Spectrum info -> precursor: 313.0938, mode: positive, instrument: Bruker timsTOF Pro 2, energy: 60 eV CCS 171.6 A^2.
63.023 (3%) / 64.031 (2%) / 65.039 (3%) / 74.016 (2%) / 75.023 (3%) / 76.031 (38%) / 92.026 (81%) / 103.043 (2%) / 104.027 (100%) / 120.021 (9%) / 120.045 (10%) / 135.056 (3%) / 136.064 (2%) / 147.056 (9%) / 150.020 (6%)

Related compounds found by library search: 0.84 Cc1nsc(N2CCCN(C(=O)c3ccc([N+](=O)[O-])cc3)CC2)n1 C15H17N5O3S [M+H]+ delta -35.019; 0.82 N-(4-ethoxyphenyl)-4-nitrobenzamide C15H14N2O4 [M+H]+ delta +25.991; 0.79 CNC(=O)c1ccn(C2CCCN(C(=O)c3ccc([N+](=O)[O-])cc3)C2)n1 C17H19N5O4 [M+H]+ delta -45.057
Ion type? [M+H]+
What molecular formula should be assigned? C15H12N4O4
Notes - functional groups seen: amide, nitro, benzene ring, furan, pyrimidine
Which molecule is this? N-{5,6-dimethylfuro[2,3-d]pyrimidin-4-yl}-4-nitrobenzamide
Canonical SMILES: Cc1oc2ncnc(NC(=O)c3ccc([N+](=O)[O-])cc3)c2c1C
